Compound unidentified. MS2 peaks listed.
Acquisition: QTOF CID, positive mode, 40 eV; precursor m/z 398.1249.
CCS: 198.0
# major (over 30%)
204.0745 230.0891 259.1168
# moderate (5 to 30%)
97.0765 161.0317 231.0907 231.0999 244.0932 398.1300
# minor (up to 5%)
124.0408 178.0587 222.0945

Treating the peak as [M+Na]+ leaves a neutral of 398.1249 - 22.9892 = 375.1357 Da.
Mass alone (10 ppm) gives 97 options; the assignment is C19H22ClN3O3, error +1.9 ppm, RDBE 10.
My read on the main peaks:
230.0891 C10H13N3NaO2+, loss of C9H9ClO
204.0745 C8H11N3NaO2+, loss of C11H11ClO
161.0317 C6H6N2NaO2+, loss of C13H16ClNO
97.0765 C5H9N2+, loss of C14H13ClNNaO3
Substructures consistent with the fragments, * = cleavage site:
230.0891 *N(C(=O)c1cc2n(n1)CCCO2)C(*)(C)C
204.0745 *CN(*)C(=O)c1cc2n(n1)CCCO2
The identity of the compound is CC1(C)COC(c2ccccc2Cl)CN1C(=O)c1cc2n(n1)CCCO2, formula C19H22ClN3O3.
